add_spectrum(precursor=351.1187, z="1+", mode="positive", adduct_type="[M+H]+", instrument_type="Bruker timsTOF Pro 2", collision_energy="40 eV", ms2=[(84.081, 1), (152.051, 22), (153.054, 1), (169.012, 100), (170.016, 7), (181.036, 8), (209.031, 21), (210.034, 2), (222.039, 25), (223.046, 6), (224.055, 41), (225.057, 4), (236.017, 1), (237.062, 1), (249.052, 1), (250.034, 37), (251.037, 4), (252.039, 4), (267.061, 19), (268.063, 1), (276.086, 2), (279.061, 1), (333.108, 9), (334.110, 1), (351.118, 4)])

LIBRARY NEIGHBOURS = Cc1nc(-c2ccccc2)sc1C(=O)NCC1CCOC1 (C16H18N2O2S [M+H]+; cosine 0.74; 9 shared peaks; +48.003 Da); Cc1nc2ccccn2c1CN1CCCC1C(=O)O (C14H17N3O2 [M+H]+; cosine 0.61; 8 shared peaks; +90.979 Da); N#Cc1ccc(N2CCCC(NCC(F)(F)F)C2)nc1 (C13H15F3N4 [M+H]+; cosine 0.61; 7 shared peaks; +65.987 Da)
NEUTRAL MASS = 350.1100
CANDIDATE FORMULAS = C12H14F4N6O2 (0.0 ppm), C14H26ClF3S2 (-0.7 ppm), C11H15N10O2P (-0.8 ppm), C17H19FN2O3S (+3.9 ppm), C11H22Cl2F2N4O2 (+7.5 ppm); 103 CHNOPSFCl formulas within 10 ppm
FORMULA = C17H19FN2O3S
SMILES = COc1ccc(-c2nc(C)c(C(=O)NCC(O)C3CC3)s2)c(F)c1
